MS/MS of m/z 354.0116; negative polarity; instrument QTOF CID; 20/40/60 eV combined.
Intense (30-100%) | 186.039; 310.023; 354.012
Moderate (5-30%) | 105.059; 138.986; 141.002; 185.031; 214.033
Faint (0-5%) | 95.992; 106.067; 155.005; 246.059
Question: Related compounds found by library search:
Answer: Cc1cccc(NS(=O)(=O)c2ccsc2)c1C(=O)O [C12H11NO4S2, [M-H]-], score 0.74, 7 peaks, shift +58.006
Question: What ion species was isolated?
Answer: [M-H]-
Question: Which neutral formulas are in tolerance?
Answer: C10H10FNO12 (+0.5 ppm), C14H13NO6S2 (+1.3 ppm), C15H9N5O2S2 (-2.5 ppm), C15H15ClNO3PS (-2.8 ppm), C8H9ClF2N7O3P (+7.8 ppm); 133 CHNOPSFCl formulas within 10 ppm
Question: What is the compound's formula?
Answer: C14H13NO6S2
Question: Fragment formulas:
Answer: 310.023 C13H12NO4S2-; 155.005 C6H5NO2S-; 141.002 C6H5O2S-; 138.986 C6H3O2S-; 106.067 C7H8N-; 105.059 C7H7N-
Question: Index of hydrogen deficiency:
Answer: 9
Question: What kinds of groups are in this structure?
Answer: carboxylic acid, ester, methoxy, aniline nitrogen, sulfonamide, benzene ring, thiophene
Question: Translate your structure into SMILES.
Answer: COC(=O)c1cc(S(=O)(=O)Nc2ccc(C)cc2C(=O)O)cs1
